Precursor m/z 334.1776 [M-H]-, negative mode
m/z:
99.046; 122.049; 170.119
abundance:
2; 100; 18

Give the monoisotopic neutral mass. 335.1845
Give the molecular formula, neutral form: C17H25N3O4
Key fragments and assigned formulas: 170.119 C9H16NO2-, 122.049 C6H6N2O-
Structure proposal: COc1ncc(C)cc1NC(=O)NC(C)C1CC(C(=O)O)C1(C)C
MS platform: Bruker timsTOF Pro 2
Which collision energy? 60 eV
CCS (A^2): 187.6
